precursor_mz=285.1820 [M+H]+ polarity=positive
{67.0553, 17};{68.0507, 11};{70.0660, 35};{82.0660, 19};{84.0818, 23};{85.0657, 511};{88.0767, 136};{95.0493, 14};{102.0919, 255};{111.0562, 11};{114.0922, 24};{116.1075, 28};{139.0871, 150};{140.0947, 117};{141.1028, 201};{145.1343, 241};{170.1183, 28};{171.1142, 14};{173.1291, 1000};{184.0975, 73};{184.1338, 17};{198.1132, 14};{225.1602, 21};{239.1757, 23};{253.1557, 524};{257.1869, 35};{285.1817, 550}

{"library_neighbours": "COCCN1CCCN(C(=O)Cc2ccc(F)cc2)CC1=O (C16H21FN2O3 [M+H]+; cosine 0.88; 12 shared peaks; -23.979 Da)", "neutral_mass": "284.1736", "formula": "C14H24N2O4", "groups": "amide; lactam; methoxy", "smiles": "N1(CCOC)CCCN(C(=O)C2OCCC2C)CC1=O", "instrument": "Bruker timsTOF Pro 2", "collision_energy": "20/40/60 eV combined"}
